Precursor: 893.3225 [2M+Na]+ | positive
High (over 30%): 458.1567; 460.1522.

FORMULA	C20H26ClN5O4
RDBE	10
INSTRUMENT	Bruker timsTOF Pro 2
COLLISION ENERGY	20 eV
CCS	286.0
